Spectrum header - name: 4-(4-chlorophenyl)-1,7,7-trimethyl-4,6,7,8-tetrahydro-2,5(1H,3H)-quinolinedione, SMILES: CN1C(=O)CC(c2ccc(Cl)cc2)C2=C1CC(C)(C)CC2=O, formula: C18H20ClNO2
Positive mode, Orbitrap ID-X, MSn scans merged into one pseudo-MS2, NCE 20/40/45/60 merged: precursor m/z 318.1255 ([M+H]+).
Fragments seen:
206.117 100
318.125 60
65.038 17
83.049 13
150.055 13
276.115 10
125.015 10
180.102 9
56.049 9
178.123 7
93.033 6
55.054 4
91.054 4
188.107 4
173.084 3
94.065 3
119.085 2
89.038 2
164.107 2
